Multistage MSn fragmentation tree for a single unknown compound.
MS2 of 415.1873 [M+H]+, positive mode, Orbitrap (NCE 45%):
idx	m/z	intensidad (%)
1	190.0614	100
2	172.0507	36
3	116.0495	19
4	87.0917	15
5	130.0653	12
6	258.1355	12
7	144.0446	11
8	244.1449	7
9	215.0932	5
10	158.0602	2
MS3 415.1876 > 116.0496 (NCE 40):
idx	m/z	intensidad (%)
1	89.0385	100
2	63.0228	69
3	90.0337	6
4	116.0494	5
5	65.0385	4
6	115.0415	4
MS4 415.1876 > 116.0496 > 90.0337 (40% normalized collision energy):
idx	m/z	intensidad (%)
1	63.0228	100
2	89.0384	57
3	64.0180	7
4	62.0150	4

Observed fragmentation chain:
C23H23N6O2+ -(C15H17N5O2)-> C8H6N+ -(C2H2)-> C6H4N+
1. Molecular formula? C23H22N6O2
2. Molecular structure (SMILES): O=C(Cc1c[nH]c2ccccc12)N1CCN(C(=O)c2cc(-c3ccncc3)n[nH]2)CC1
3. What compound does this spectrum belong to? 2-(1H-INDOL-3-YL)-1-{4-[5-(PYRIDIN-4-YL)-1H-PYRAZOLE-3-CARBONYL]PIPERAZIN-1-YL}ETHAN-1-ONE
